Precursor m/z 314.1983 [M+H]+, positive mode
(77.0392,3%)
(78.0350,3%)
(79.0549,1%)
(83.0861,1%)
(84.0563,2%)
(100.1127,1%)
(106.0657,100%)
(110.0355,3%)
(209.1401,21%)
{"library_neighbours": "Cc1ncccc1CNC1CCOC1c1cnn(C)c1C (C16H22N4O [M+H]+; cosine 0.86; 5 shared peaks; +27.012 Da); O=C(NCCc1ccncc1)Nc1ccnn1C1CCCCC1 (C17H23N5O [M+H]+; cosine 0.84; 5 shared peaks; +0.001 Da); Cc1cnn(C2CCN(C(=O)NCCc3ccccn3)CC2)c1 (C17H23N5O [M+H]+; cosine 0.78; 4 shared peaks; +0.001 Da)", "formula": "C17H23N5O", "fragments": "209.1401 C10H17N4O+, 106.0657 C7H8N+", "rdbe": "9", "groups": "urea; pyridine; pyrazole", "smiles": "O=C(NCC1CCCC1)Nc1ccn(CCc2ccncc2)n1", "instrument": "Bruker timsTOF Pro 2", "collision_energy": "20/40/60 eV combined", "ccs": "178.4"}
